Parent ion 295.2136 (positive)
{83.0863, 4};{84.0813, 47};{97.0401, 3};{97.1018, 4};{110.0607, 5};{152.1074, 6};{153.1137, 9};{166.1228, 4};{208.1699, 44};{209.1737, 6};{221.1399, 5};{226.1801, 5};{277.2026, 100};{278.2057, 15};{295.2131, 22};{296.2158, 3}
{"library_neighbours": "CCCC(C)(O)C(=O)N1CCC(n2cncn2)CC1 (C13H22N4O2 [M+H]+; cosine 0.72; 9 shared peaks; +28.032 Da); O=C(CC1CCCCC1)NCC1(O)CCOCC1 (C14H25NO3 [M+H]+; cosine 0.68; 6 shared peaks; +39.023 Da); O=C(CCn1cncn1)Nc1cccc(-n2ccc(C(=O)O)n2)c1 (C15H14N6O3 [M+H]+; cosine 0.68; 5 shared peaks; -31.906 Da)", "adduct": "[M+H]+", "neutral_mass": "294.2056", "formula": "C15H26N4O2", "fragments": "277.2026 C15H25N4O+, 208.1699 C13H22NO+, 84.0813 C5H10N+", "smiles": "CC(C)(C)CC(O)CC(=O)N1CCC(n2ccnn2)CC1", "instrument": "Bruker timsTOF Pro 2", "collision_energy": "20/40/60 eV combined", "ccs": "169.7"}
